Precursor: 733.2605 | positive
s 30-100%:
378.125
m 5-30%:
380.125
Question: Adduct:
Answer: [2M+Na]+
Question: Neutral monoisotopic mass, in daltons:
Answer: 355.1354
Question: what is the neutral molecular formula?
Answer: C19H21N3O2S
Question: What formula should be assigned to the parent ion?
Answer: C38H42N6NaO4S2+
Question: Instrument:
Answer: Bruker timsTOF Pro 2
Question: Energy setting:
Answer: 40 eV
Question: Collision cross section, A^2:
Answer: 274.2
